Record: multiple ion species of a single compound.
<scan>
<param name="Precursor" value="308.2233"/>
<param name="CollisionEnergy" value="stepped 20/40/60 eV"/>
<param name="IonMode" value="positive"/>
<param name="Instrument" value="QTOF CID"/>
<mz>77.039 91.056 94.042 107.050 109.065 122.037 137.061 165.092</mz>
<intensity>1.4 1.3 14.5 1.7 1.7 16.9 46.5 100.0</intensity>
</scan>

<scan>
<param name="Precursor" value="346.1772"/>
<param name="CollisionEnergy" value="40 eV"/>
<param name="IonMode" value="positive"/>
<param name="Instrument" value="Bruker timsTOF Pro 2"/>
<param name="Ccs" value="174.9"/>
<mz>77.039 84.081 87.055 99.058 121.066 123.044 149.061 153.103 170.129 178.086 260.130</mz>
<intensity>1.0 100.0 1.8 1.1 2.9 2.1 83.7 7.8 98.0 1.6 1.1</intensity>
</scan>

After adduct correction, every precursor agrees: 307.2160 from 308.2233 as [M+H]+, 307.2140 from 346.1772 as [M+K]+.
- Formula: C18H29NO3
- Which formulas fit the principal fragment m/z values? from the [M+H]+ precursor, 165.092 C10H13O2+; 137.061 C8H9O2+; 122.037 C7H6O2+; 94.042 C6H6O+
- SMILES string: CCOc1cc(CNCC2CCOC2C(C)C)ccc1OC
- Name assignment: [(3-ethoxy-4-methoxyphenyl)methyl]({[(2R,3R)-2-(propan-2-yl)oxolan-3-yl]methyl})amine
